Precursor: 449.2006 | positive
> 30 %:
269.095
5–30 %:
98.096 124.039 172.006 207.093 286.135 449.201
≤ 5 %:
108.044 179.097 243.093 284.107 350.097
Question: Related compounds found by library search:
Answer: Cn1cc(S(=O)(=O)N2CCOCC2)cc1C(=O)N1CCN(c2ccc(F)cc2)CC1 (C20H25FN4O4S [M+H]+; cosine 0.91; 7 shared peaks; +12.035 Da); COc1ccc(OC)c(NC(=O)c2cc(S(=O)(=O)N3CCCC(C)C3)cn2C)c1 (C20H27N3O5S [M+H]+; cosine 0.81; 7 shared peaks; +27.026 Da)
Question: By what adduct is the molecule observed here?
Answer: [M+H]+
Question: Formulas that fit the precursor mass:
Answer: C25H25F5N2 (-1.0 ppm), C22H29FN4O3S (-2.5 ppm), C22H35ClFO4P (-2.7 ppm); 94 CHNOPSFCl formulas within 5 ppm
Question: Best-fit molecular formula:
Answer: C22H29FN4O3S
Question: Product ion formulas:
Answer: 286.135 C16H17FN3O+, 269.095 C12H17N2O3S+, 98.096 C6H12N+
Question: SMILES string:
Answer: CC1CCN(S(=O)(=O)c2cc(C(=O)N3CCN(c4ccccc4F)CC3)n(C)c2)CC1
Question: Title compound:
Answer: 1-(2-FLUOROPHENYL)-4-{1-METHYL-4-[(4-METHYLPIPERIDIN-1-YL)SULFONYL]-1H-PYRROLE-2-CARBONYL}PIPERAZINE
Question: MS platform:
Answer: Orbitrap ID-X
Question: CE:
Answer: 30% (normalized)
